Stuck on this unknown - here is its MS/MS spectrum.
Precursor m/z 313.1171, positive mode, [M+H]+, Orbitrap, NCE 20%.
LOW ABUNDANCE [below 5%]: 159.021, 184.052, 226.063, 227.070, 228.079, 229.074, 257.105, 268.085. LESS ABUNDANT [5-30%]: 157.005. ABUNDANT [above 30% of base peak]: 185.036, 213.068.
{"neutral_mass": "312.1102", "precursor_ion": "C12H18ClN6O2+", "fragments": "226.063 C11H13ClNO2+, 213.068 C11H14ClO2+, 185.036 C9H10ClO2+", "formula": "C12H17ClN6O2", "rdbe": "7", "groups": "aniline nitrogen, benzene ring, aryl chloride", "smiles": "CCOc1cc(CNn2nnnc2N)cc(Cl)c1OCC"}
